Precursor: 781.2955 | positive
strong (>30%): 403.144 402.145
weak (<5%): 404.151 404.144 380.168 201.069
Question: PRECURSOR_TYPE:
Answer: [2M+Na]+
Question: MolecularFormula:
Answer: C21H21N3O4
Question: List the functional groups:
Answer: ester; amide; benzene ring
Question: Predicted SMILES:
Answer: CCn1nc(C(=O)OCC(=O)Nc2cc(C)ccc2C)c2ccccc2c1=O
Question: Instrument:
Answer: Bruker timsTOF Pro 2
Question: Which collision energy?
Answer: 20/40/60 eV combined
Question: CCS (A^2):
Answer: 275.6
